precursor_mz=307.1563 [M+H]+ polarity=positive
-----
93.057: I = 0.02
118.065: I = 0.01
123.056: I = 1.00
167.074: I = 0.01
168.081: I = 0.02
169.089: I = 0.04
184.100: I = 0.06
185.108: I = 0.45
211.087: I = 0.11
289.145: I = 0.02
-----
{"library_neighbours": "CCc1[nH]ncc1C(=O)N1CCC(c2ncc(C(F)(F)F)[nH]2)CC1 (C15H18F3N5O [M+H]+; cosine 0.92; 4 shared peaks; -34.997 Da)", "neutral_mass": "306.1481", "formula": "C18H18N4O", "precursor_ion": "C18H19N4O+", "fragments": "211.087 C13H11N2O+; 185.108 C12H13N2+; 184.100 C12H12N2+; 169.089 C12H11N+; 123.056 C6H7N2O+", "smiles": "Cc1[nH]nc(C(=O)Nc2ccc(Cc3ccncc3)cc2)c1C", "instrument": "Bruker timsTOF Pro 2", "collision_energy": "40 eV", "ccs": "189.4"}
